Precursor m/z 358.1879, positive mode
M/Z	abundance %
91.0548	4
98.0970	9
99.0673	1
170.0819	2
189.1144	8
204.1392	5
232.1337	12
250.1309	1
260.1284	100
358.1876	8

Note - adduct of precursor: [M+H]+
Molecular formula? C18H23N5O3
Fragment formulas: 260.1284 C15H18NO3+; 232.1337 C14H18NO2+; 98.0970 C6H12N+
Q: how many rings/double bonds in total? 10
Proposed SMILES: Cn1cnnc1NC(=O)CN1CCCCC(OCc2ccccc2)C1=O
Compound: 2-[3-(benzyloxy)-2-oxoazepan-1-yl]-N-(4-methyl-4H-1,2,4-triazol-3-yl)acetamide
Instrument: Bruker timsTOF Pro 2
Collision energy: 20 eV
CCS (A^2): 177.0
